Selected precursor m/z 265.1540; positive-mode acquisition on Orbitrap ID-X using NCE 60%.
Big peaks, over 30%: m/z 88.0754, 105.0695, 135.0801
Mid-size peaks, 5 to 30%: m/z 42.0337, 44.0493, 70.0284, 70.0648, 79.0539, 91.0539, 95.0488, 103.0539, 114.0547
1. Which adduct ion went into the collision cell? [M+H]+
2. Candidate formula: C14H20N2O3
3. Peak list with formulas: 135.0801 C9H11O+; 105.0695 C8H9+; 88.0754 C4H10NO+
4. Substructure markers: 91.0539 = benzyl/tropylium
5. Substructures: methoxy; urea; benzene ring; morpholine
6. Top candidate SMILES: COc1cc(C)cc(CNC(=O)N2CCOCC2)c1
